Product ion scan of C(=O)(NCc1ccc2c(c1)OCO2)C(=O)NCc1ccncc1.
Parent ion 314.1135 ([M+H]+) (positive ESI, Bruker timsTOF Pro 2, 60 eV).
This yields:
#m/z	I(rel)	assignment
77.0389	24.9	C6H5+
79.0419	14.1	C5H5N+
79.0543	5.5	C6H7+
80.0495	11.6	C5H6N+
92.0495	9.3	C6H6N+
93.0576	100.0	C6H7N+
105.0337	10.3	C7H5O+
106.0526	3.5	C6H6N2+
107.0606	18.7	C6H7N2+
117.0446	2.1	C7H5N2+
134.0476	2.5	C7H6N2O+
135.0444	37.4	C8H7O2+
135.0556	61.3	C7H7N2O+
136.0538	9.9	C8H8O2+
